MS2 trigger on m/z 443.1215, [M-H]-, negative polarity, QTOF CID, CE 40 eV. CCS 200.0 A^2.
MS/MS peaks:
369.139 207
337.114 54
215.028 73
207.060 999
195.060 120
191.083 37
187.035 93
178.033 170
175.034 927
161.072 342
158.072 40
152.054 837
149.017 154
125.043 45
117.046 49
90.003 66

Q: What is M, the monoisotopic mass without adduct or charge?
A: 444.1290
Q: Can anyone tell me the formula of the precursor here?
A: C21H23N4O3S2-
Q: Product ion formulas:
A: 207.060 C10H11N2OS-, 175.034 C9H7N2S-, 152.054 C8H10NS-
Q: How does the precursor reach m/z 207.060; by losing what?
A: C11H12N2O2S
Q: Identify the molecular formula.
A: C21H24N4O3S2
Q: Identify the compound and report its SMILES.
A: COCCn1c(SCC(=O)Nc2sc3c(c2C(N)=O)CCCC3)nc2ccccc21
